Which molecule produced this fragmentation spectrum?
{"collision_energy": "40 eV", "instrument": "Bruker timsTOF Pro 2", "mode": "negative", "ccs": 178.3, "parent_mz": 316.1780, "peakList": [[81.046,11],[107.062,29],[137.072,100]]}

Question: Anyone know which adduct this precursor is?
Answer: [M-H]-
Question: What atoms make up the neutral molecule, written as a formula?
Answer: C16H23N5O2
Question: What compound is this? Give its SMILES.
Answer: Cc1c(C(=O)NCC2CCOC2c2cn[nH]c2)c(C)nn1CC
